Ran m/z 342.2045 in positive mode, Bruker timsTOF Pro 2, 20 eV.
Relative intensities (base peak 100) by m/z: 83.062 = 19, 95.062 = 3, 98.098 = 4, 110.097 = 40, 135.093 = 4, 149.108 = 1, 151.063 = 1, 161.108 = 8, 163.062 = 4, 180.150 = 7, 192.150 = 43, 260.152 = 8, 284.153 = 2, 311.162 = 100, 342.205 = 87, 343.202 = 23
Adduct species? [M+H]+
Elemental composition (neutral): C17H23N7O
Give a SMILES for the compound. Cc1noc2ncnc(NCC3CCCN(C)C3c3cncn3C)c12
